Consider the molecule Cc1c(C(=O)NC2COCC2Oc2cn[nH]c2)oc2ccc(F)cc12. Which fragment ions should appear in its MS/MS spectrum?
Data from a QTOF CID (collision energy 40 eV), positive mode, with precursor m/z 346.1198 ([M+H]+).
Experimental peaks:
101.0389 (34, C8H5+), 107.0610 (38), 121.0455 (57, C8H6F+), 135.0559 (27), 149.0402 (25, C9H6FO+), 177.0354 (999, C10H6FO2+), 194.0615 (25, C10H9FNO2+), 246.0923 (77, C14H13FNO2+)
